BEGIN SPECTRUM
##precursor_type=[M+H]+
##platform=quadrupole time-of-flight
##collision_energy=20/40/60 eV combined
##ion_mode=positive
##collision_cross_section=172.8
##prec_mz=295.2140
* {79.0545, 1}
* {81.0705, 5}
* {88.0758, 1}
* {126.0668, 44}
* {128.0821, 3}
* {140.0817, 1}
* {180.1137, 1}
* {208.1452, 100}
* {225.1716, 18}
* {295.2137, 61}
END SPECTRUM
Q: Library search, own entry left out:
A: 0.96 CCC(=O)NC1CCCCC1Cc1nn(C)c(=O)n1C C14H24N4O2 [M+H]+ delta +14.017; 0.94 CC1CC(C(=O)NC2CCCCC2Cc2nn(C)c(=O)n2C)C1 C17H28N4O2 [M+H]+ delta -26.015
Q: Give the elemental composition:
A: C15H26N4O2
Q: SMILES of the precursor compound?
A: CC(C)C(=O)NC1CCCCC1Cc1nn(C)c(=O)n1C
